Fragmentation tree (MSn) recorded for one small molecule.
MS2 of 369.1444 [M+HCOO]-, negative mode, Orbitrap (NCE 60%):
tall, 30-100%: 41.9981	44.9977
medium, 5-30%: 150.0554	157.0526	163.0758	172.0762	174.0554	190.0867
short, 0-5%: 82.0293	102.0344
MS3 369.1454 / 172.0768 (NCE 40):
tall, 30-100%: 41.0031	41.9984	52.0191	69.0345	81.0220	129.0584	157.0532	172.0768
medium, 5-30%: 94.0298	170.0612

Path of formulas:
C20H21N2O5-, minus C9H11NO4 gives C11H10NO-
FORMULA: C19H20N2O3
SMILES: COc1cccc(C(=O)NC2CCC(=O)NC2c2ccccc2)c1
